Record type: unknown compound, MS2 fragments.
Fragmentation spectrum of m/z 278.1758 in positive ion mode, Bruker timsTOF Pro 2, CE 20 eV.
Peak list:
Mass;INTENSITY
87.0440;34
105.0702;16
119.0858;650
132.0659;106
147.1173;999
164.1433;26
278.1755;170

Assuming [M+H]+, what neutral mass results? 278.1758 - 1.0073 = 277.1685 Da.
Entry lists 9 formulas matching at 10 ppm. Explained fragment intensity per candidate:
C16H23NO3 +2.6 ppm, 100%
C14H20FN5 -6.3 ppm, 92%
C10H24N5O2P +6.4 ppm, 56%
C9H20FN7O2 +8.2 ppm, 58%
Note: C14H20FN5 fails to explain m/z 132.0659, but C16H23NO3 accounts for it as C5H10NO3+.
Fragment-based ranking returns C16H23NO3; error = +2.6 ppm, RDBE = 6.
Annotated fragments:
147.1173 C11H15+, loss of C5H9NO3
132.0659 C5H10NO3+, loss of C11H14
119.0858 C9H11+, loss of C7H13NO3
87.0440 C4H7O2+, loss of C12H17NO
Structural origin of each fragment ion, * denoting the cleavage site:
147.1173 *C(C)Cc1cc(C)cc(C)c1
132.0659 *NC(=O)C1COCCO1
119.0858 *Cc1cc(C)cc(C)c1
87.0440 *C1COCCO1
Formula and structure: C16H23NO3; Cc1cc(C)cc(CC(C)NC(=O)C2COCCO2)c1
